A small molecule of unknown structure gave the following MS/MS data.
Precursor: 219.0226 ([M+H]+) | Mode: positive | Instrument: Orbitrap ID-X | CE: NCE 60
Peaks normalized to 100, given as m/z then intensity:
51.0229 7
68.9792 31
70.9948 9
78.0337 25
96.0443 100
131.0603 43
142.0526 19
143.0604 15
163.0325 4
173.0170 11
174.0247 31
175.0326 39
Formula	C10H6N2O2S
Smiles	O=C(O)c1cc2c(nc3ccccn32)s1
